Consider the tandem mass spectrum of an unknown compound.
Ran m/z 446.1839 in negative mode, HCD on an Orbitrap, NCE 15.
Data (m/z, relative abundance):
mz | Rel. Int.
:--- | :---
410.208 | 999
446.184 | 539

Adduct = [M+Cl]-
Formula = C23H29N3O4
Class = Organoheterocyclic compounds / Indoles and derivatives
Smiles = CCOC(=O)c1c(C)[nH]c(CCC(=O)NCCc2c[nH]c3ccc(OC)cc23)c1C
Name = ETHYL 5-(2-{[2-(5-METHOXY-1H-INDOL-3-YL)ETHYL]CARBAMOYL}ETHYL)-2,4-DIMETHYL-1H-PYRROLE-3-CARBOXYLATE
